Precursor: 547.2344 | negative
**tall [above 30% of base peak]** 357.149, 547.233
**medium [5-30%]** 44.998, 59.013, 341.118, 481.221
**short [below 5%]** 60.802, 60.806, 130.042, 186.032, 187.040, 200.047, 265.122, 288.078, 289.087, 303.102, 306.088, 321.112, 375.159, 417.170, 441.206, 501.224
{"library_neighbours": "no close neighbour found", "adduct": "[M+HCOO]-", "neutral_mass": "502.2367", "candidate_formulas": "C32H38OS2 (-0.4 ppm), C23H36ClFN4O5 (+0.7 ppm), C28H35FO7 (-1.0 ppm), C24H31F5N4O2 (-1.0 ppm), C26H41Cl2FN2S (+2.1 ppm); 130 CHNOPSFCl formulas within 5 ppm", "formula": "C28H35FO7", "fragments": "481.221 C28H33O7-, 59.013 C2H3O2-, 44.998 CHO2-", "diagnostic_ions": "59.013 = acetate or sugar cross-ring ion", "groups": "ester, ketone, alcohol, steroid-type tetracycle", "smiles": "CC(=O)OCC(=O)C12OC3(CCCC3)OC1CC1C3CCC4=CC(=O)C=CC4(C)C3(F)C(O)CC12C", "name": "amcinonide", "instrument": "Orbitrap ID-X", "collision_energy": "merged NCE 15/20/60"}
